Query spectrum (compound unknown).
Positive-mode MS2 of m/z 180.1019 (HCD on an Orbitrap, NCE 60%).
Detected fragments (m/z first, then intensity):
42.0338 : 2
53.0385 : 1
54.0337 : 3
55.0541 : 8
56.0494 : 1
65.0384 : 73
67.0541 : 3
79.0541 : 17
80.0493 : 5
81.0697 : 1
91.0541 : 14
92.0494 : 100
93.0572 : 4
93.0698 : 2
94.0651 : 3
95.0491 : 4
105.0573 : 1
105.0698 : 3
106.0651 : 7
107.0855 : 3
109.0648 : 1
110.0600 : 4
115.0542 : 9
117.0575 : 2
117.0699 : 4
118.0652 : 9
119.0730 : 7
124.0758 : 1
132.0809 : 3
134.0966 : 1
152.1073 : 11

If [M+H]+ is correct, the neutral compound is 180.1019 - 1.0073 = 179.0946 Da.
5 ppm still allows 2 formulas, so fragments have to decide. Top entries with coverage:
C10H13NO2 0.0 ppm, 97%
C5H14ClN5 +4.7 ppm, 4%
Discriminating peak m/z 92.0494: C10H13NO2 explains as C6H6N+; C5H14ClN5 has no candidate.
C10H13NO2 explains the most fragment signal, so it is taken as the formula (0.0 ppm, 5 rings plus double bonds).
Subformula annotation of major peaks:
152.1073 C9H14NO+, loss of carbon monoxide (CO)
119.0730 C8H9N+, loss of C2H5O2
118.0652 C8H8N+, loss of C2H6O2
115.0542 C9H7+, loss of CH7NO2
92.0494 C6H6N+, loss of C4H8O2
91.0541 C7H7+, loss of C3H7NO2
55.0541 C4H7+, loss of C6H7NO2
Substructures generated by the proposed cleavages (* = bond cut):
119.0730 *CCCc1ccc(*)nc1
118.0652 *CCCc1ccc(*)nc1
92.0494 *Cc1ccc(*)nc1
55.0541 *CCCC
The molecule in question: fusaric acid (C10H13NO2), SMILES n1cc(CCCC)ccc1C(=O)O.
Name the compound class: Pyridines and derivatives / Pyridinecarboxylic acids and derivatives
